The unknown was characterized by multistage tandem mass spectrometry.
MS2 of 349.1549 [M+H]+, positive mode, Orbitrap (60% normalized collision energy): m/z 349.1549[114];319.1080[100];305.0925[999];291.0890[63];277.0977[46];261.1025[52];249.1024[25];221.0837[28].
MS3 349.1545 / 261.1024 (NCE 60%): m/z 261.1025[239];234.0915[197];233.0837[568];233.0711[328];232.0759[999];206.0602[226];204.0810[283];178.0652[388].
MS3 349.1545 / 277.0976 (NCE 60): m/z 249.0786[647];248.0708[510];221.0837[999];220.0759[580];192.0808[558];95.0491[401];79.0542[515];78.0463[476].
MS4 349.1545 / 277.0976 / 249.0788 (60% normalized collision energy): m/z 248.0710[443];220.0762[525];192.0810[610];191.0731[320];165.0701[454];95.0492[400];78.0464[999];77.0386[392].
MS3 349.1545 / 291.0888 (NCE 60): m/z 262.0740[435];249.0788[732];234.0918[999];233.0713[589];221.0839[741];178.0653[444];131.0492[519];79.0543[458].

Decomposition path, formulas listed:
C21H21N2O3+, minus C4H8O2 gives C17H13N2O+
C21H21N2O3+, minus C4H8O gives C17H13N2O2+, minus CH2N gives C16H11NO2+
{"formula": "C21H20N2O3", "smiles": "CCN(CC)c1ccc2cc(-c3nc4cc(C)ccc4o3)c(=O)oc2c1"}
